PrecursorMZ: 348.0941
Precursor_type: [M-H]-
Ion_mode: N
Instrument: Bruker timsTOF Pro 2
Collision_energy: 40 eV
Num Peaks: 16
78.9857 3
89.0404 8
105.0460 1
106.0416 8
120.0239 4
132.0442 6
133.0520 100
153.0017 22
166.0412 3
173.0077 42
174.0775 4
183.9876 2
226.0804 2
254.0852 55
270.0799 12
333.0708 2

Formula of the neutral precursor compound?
C15H16FN5O2S
Give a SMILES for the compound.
Cc1nnc2ccc(NC(C)c3ccc(S(C)(=O)=O)c(F)c3)nn12
